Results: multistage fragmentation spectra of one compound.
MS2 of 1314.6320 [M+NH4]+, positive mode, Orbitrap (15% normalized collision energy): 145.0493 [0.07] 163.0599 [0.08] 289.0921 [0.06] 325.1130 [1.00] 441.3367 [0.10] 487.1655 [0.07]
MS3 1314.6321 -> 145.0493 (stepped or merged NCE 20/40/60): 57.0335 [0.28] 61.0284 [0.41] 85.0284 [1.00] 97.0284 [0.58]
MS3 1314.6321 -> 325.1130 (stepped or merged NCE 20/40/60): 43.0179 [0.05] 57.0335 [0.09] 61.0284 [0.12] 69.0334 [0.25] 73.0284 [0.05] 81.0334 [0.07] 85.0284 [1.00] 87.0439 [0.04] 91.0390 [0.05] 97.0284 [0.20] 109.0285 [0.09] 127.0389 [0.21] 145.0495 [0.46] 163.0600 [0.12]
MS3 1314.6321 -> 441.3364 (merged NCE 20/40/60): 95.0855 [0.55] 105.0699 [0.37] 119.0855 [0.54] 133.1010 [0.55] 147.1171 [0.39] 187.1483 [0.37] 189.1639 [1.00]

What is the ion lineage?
C60H100NO30+ -(C54H91NO26)-> C6H9O4+
C60H100NO30+ -(C48H79NO20)-> C12H21O10+
Assigned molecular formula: C60H96O30. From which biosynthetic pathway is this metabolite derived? Terpenoids > Triterpenoids. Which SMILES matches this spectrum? CC1(C)CCC2(C(=O)OC3OC(COC4OC(CO)C(O)C(O)C4OC4OC(CO)C(O)C(O)C4O)C(O)C(OC4OC(CO)C(O)C(O)C4O)C3O)CCC3(C)C(=CCC4C5(C)CCC(O)C(C)(C(=O)OC6OC(CO)C(O)C(O)C6O)C5CCC43C)C2C1. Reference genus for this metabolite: Gypsophila.
